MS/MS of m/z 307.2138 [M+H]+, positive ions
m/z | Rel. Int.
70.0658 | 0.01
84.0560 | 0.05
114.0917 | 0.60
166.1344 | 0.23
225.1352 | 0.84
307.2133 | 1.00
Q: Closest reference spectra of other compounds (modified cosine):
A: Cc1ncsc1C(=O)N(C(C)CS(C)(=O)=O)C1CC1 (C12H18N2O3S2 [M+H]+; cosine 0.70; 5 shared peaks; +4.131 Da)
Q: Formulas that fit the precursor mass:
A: C13H27FN4O3 (-0.6 ppm), C16H26N4O2 (+3.1 ppm), C11H24F2N8 (-8.7 ppm); 11 CHNOPSFCl formulas within 10 ppm
Q: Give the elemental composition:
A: C16H26N4O2
Q: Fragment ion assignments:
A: 225.1352 C10H17N4O2+, 166.1344 C9H16N3+, 114.0917 C6H12NO+, 84.0560 C3H6N3+
Q: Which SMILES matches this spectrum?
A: O=C(CNCC1CCCO1)Nc1ccnn1C1CCCCC1
Q: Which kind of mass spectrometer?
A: Bruker timsTOF Pro 2
Q: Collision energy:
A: 20 eV
